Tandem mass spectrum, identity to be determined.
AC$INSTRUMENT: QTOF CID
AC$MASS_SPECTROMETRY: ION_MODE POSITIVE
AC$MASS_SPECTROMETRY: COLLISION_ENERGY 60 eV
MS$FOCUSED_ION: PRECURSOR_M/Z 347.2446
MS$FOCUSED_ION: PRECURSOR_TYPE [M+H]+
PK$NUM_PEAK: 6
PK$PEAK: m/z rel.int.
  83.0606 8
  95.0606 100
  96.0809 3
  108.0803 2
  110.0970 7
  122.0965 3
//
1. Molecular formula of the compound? C19H30N4O2
2. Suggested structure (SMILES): Cn1ccnc1CN(C(=O)CCOCC1CC1)C1CC12CCNCC2
